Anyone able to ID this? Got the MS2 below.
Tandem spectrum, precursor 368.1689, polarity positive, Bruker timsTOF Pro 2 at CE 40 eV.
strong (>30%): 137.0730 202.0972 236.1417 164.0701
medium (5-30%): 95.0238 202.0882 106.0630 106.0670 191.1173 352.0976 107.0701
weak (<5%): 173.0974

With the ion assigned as [M+Na]+, the free molecule has mass 368.1689 - 22.9892 = 345.1797.
Taking C17H23N5O3 from the 39 candidates at 10 ppm (-1.2 ppm error, RDBE 9).
Formulas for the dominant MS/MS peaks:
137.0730 C7H9N2O+, loss of C10H14N3NaO2
106.0630 C5H9NNa+, loss of C12H14N4O3
95.0238 C4H3N2O+, loss of C13H20N3NaO2
Matched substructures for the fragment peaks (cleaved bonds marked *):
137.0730 *C(=O)c1cn(C(C)C)cn1
95.0238 *C(=O)c1cn(*)cn1
Everything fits c1(C2CC2)noc(C2C(C)OCCN2C(=O)c2cn(C(C)C)cn2)n1, a C17H23N5O3 molecule.
